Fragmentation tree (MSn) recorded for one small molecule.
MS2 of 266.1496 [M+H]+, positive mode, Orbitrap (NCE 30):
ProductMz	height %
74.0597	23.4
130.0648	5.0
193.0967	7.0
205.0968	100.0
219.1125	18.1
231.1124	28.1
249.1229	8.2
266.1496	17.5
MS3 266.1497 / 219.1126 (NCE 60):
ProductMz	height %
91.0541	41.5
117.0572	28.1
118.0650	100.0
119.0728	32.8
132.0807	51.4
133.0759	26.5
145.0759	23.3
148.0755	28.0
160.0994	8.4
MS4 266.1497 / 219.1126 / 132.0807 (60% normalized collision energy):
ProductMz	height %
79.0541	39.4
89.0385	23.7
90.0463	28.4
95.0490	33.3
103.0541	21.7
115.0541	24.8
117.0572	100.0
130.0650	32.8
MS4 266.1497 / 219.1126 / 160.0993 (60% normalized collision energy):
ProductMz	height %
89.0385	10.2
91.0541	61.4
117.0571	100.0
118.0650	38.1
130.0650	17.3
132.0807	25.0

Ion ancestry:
C13H20N3O3+, minus CH5NO gives C12H15N2O2+, minus C3H5NO2 gives C9H10N+
C13H20N3O3+, minus CH5NO gives C12H15N2O2+, minus C2H3O2 gives C10H12N2+
FORMULA	C13H19N3O3
SMILES	NCC(O)CNc1ccc(N2CCOCC2=O)cc1
NAME	4-[4-[[(2S)-3-amino-2-hydroxypropyl]amino]phenyl]morpholin-3-one
